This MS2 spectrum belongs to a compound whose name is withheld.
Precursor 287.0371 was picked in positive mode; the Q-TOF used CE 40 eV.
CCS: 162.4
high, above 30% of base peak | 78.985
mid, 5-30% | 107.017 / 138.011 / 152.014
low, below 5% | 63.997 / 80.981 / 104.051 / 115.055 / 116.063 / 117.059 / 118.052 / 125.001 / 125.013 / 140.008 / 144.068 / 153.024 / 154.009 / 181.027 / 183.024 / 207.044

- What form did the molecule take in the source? [M+H]+
- Determine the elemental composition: C10H11ClN4O2S
- Identified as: 5-(4-chlorophenyl)-2-(2-methanesulfonylethyl)-2H-1,2,3,4-tetrazole
- What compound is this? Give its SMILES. C(Cn1nnc(-c2ccc(Cl)cc2)n1)S(C)(=O)=O
